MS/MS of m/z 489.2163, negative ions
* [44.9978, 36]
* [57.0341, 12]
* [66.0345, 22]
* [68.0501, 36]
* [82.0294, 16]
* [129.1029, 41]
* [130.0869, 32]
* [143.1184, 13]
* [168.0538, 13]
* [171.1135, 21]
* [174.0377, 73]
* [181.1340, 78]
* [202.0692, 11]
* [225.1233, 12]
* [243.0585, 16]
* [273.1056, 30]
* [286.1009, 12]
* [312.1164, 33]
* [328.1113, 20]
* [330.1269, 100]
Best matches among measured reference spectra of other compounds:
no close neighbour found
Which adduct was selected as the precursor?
[M+HCOO]-
Molecular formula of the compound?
C23H32N4O3S
What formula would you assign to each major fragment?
330.1269 C17H20N3O2S-, 181.1340 C10H17N2O-, 174.0377 C10H8NS-
Structure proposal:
Cc1ncsc1-c1ccc(C(C)NC(=O)C2CC(O)CN2C(=O)C(N)C(C)(C)C)cc1
Which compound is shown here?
E3 ligase Ligand 1A
Instrument:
Orbitrap ID-X
Energy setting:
NCE 60%
